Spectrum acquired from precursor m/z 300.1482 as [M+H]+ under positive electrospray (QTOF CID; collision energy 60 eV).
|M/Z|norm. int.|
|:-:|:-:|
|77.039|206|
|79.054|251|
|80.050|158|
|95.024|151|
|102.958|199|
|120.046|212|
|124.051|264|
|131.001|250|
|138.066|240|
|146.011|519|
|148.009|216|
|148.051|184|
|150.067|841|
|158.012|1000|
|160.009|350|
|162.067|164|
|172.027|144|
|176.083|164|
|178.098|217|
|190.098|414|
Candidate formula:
C14H22ClN3O2
What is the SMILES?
CC(C)(C)n1ncc(N2CCCC(CO)C2)c(Cl)c1=O
